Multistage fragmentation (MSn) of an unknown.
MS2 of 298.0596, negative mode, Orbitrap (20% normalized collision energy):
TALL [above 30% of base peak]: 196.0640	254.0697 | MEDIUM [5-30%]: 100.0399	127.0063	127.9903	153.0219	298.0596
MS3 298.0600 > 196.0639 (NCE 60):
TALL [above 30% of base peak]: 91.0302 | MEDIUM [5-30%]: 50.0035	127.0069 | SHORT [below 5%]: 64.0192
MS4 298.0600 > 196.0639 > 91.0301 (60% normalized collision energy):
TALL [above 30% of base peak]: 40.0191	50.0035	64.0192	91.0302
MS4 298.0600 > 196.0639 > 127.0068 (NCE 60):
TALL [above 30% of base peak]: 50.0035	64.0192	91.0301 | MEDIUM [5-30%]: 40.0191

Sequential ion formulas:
C12H13ClN3O4- -(C3H2O4)-> C9H11ClN3- -(C4H8ClN)-> C5H3N2-
C12H13ClN3O4- -(C3H2O4)-> C9H11ClN3- -(C4H7N)-> C5H4ClN2-
ADDUCT	[M-H]-
FORMULA	C12H14ClN3O4
SMILES	O=C(O)c1cnc(N2CCN(C(=O)CO)CC2)c(Cl)c1
